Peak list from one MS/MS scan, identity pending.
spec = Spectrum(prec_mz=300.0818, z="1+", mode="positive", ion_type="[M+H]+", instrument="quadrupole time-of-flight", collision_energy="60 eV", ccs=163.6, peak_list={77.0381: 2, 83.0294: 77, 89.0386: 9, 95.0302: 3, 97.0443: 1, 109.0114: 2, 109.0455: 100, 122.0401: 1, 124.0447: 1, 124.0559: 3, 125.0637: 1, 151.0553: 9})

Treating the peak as [M+H]+ leaves a neutral of 300.0818 - 1.0073 = 299.0745 Da.
Of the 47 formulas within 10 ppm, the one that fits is C12H14FN3O3S (+1.8 ppm, RDBE 7).
What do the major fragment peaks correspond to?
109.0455 C7H6F+, loss of C5H9N3O3S; fluorobenzyl
89.0386 C7H5+, loss of C5H10FN3O3S
Candidate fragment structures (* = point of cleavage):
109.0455 *c1cccc(F)c1C
89.0386 *c1cccc(*)c1C
This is 3-fluoro-2-methyl-N-[5-(propan-2-yl)-1,2,4-oxadiazol-3-yl]benzene-1-sulfonamide (C12H14FN3O3S): Cc1c(F)cccc1S(=O)(=O)Nc1noc(C(C)C)n1
